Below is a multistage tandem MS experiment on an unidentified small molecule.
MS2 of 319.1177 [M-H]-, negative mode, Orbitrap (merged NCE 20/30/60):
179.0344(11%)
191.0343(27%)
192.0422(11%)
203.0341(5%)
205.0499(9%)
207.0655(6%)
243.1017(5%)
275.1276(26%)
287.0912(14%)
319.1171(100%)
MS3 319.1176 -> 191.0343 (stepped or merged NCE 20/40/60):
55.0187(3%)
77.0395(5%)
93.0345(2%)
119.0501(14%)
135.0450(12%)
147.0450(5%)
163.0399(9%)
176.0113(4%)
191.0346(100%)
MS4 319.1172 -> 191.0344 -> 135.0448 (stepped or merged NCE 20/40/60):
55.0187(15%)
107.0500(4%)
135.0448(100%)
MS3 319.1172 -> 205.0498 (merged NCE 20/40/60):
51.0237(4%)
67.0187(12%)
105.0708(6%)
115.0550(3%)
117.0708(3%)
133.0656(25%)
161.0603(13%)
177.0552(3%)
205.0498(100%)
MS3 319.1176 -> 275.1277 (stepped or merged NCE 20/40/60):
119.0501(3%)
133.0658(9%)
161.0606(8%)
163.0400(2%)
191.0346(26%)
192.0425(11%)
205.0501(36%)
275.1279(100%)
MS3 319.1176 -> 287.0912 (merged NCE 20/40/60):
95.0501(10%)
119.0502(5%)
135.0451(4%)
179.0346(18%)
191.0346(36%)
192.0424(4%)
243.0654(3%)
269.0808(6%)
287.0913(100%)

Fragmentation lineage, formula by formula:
C17H19O6- -(C7H12O2)-> C10H7O4- -(C2O2)-> C8H7O2-
C17H19O6- -(C6H10O2)-> C11H9O4-
C17H19O6- -(CO2)-> C16H19O4-
C17H19O6- -(CH4O)-> C16H15O5-
Formula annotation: C17H20O6
What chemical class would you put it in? Isocoumarans / Isobenzofuranones
What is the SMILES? COc1c(C)c2c(c(O)c1CC=C(C)CCC(=O)O)C(=O)OC2
Which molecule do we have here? mycophenolic acid
